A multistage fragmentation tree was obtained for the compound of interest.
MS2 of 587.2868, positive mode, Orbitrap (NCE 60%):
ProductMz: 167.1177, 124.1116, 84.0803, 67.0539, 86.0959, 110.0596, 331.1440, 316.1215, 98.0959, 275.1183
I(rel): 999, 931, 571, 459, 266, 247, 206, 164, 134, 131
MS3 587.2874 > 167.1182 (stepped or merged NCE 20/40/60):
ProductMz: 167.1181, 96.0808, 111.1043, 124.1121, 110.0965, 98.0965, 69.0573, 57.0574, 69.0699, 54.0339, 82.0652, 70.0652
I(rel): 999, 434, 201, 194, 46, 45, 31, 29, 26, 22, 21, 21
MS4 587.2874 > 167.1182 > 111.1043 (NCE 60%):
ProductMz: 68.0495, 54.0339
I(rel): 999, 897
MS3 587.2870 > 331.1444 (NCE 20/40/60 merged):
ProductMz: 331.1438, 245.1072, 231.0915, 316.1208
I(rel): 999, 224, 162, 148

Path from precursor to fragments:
C33H39N4O6+ -(C24H24N2O5)-> C9H15N2O+ -(C2H2NO)-> C7H13N+
C33H39N4O6+ -(C12H20N2O4)-> C21H19N2O2+
Q: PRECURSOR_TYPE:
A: [M+H]+
Q: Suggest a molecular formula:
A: C33H38N4O6
Q: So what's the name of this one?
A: irinotecan
Q: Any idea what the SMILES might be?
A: CCc1c2c(nc3ccc(OC(=O)N4CCC(N5CCCCC5)CC4)cc13)-c1cc3c(c(=O)n1C2)COC(=O)C3(O)CC
